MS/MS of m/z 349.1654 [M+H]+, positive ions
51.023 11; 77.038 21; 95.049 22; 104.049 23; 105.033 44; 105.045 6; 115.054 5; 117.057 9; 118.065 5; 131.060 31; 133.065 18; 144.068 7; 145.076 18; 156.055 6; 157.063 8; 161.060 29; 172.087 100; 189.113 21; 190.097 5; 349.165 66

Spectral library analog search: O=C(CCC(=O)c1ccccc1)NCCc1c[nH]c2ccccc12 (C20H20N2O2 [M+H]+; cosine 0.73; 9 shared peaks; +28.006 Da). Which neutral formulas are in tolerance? C20H20N4O2 (-1.4 ppm), C11H22FN8O2P (-1.8 ppm), C13H25F4N2O2P (-2.5 ppm), C17H26F2O3S (+3.0 ppm), C13H25FN6S2 (+4.3 ppm); 32 CHNOPSFCl formulas within 5 ppm. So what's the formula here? C20H20N4O2. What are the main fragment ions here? 172.087 C10H10N3+; 161.060 C10H9O2+; 131.060 C8H7N2+; 105.033 C7H5O+; 77.038 C6H5+. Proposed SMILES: c1(-c2cnn(C)c2)ncccc1CNC(=O)CCC(=O)c1ccccc1. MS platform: Orbitrap ID-X, MSn scans merged into one pseudo-MS2. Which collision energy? merged NCE 20/30/40/60.
